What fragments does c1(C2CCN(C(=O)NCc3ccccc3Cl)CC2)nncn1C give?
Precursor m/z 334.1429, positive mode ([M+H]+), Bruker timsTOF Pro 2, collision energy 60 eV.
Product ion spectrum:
MAJOR: 108.0555; 122.0723; 123.0792; 125.0154; 134.0716; 150.1035. MODERATE: 82.0646; 96.0557; 123.0920; 136.0857; 148.0873; 193.1092.
Ion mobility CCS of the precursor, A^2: 171.4
